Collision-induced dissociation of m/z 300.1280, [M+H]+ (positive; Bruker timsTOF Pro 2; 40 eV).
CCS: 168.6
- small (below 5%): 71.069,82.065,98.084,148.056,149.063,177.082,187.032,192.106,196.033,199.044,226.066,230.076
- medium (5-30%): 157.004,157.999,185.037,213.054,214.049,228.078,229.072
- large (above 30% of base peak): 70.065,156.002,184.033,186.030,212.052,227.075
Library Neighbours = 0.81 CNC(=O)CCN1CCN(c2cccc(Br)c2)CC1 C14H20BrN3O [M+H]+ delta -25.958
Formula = C14H19ClFN3O
Smiles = CNC(=O)CCN1CCN(c2ccc(F)cc2Cl)CC1
Name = 3-[4-(2-chloro-4-fluorophenyl)piperazin-1-yl]-N-methylpropanamide
